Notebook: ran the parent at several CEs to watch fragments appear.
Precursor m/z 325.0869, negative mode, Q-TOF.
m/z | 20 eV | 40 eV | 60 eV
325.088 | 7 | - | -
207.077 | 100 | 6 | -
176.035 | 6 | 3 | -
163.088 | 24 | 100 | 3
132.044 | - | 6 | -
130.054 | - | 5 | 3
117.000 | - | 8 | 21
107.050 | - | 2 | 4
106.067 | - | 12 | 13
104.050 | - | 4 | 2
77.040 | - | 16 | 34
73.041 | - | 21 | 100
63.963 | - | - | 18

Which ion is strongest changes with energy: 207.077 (C10H11N2O3-) at the low end, 73.041 (C2H5N2O-) at the high end.
Give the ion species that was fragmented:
[M-H]-
Interpreted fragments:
207.077 C10H11N2O3-, 163.088 C9H11N2O-, 117.000 C4H5O2S-, 106.067 C7H8N-, 77.040 C6H5-, 73.041 C2H5N2O-, 63.963 O2S-
Empirical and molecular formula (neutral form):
C14H18N2O5S
Which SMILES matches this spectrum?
OC(=O)c1cccc(CNC(=O)N(C)C2CCS(=O)(=O)C2)c1
Record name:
3-({[(1,1-dioxo-1lambda6-thiolan-3-yl)(methyl)carbamoyl]amino}methyl)benzoic acid
